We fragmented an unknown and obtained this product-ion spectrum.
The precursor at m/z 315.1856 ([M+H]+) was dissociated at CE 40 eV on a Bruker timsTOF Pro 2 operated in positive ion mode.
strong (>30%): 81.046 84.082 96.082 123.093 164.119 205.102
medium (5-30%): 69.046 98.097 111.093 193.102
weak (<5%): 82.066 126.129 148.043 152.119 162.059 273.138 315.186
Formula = C14H26N4O2S
Smiles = CC(C)n1cncc1CN1CCCC(S(=O)(=O)N(C)C)C1
